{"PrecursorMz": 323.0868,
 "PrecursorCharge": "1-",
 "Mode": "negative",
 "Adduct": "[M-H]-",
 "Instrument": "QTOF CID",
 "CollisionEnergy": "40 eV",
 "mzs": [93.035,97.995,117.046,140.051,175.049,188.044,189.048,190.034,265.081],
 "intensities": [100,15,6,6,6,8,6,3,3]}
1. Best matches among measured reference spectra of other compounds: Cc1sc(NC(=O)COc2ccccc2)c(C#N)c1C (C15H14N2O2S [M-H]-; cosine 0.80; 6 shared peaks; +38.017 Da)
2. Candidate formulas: C18H16N2O2S (+2.6 ppm), C10H20F3O6P (-2.7 ppm), C12H19Cl2FN4O (+6.4 ppm), C14H20Cl2F2N2 (-9.5 ppm); 74 CHNOPSFCl formulas within 10 ppm
3. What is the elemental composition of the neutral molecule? C18H16N2O2S
4. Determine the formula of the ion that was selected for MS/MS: C18H15N2O2S-
5. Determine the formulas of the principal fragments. 188.044 C10H8N2S-; 97.995 C3H2N2S-; 93.035 C6H5O-
6. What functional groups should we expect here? amide; benzene ring; thiazole
7. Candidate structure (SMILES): O=C(COc1ccccc1)Nc1ncc(Cc2ccccc2)s1
